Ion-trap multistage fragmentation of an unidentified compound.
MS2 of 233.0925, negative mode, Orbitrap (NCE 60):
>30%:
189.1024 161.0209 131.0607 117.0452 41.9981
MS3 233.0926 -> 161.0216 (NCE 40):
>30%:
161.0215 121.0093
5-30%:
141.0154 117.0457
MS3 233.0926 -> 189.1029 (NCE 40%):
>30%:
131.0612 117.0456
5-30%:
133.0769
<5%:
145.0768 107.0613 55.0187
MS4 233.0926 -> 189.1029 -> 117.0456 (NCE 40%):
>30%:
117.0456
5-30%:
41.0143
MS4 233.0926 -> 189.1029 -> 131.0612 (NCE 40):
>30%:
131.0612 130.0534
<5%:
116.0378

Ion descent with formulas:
C12H13N2O3- -(CO2)-> C11H13N2O- -(C4H8O)-> C7H5N2-
C12H13N2O3- -(CO2)-> C11H13N2O- -(C3H6O)-> C8H7N2-
Q: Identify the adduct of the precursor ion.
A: [M-H]-
Q: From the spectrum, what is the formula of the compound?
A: C12H14N2O3
Q: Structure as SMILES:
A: c12cc(C(=O)O)ccc1NC(C)C(C)C(=O)N2
